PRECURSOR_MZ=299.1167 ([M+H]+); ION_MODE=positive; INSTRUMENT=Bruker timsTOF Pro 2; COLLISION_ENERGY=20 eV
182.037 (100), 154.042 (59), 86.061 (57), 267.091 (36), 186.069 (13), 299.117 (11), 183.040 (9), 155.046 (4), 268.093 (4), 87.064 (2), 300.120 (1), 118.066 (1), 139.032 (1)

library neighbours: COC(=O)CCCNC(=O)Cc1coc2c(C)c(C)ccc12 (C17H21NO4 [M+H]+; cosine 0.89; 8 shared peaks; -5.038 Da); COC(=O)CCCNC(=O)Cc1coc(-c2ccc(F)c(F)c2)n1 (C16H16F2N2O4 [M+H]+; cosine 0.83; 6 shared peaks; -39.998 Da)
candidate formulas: C10H20F2N4S2 (-1.1 ppm), C9H16F2N4O5 (+1.8 ppm), C11H22O7S (+2.7 ppm), C14H19ClN2O3 (+3.4 ppm), C12H15F5N2O (-3.5 ppm); 36 CHNOPSFCl formulas within 10 ppm
formula: C14H19ClN2O3
fragments: 267.091 C13H16ClN2O2+, 186.069 C9H13ClNO+, 182.037 C9H9ClNO+, 154.042 C8H9ClN+, 86.061 C4H8NO+
smiles: COC(CNC(=O)C1COCCN1)c1ccccc1Cl
